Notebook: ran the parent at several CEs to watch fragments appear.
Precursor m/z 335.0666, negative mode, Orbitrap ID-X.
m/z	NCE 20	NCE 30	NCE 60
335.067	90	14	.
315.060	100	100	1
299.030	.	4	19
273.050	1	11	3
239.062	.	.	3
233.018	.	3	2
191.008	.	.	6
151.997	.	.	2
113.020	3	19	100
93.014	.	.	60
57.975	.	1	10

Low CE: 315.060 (C16H12FN2O2S-) most intense. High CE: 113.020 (C6H3F2-) most intense.
ADDUCT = [M-H]-
FRAGMENTS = 315.060 C16H12FN2O2S-, 299.030 C15H8FN2O2S-, 273.050 C14H10FN2OS-, 113.020 C6H3F2-, 93.014 C6H2F-
FORMULA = C16H14F2N2O2S
SMILES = CC1(C)CC(=O)c2sc(NC(=O)c3c(F)cccc3F)nc2C1
